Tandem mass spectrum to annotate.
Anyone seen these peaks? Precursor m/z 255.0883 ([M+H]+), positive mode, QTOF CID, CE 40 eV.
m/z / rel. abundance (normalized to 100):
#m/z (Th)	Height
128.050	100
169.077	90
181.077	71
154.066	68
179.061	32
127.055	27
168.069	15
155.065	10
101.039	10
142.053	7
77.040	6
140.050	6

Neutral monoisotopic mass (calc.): 254.0804. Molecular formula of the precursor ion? C13H11N4O2+. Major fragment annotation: 128.050 C9H6N+; 77.040 C6H5+. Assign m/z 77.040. C6H5+. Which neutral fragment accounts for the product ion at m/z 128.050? C4H5N3O2. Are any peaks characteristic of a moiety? 77.040 = phenyl. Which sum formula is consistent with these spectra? C13H10N4O2. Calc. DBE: 11. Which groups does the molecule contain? carboxylic acid; benzene ring; pyridine. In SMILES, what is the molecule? Cc1c(C(=O)O)nnn1-c1ccc2ncccc2c1.
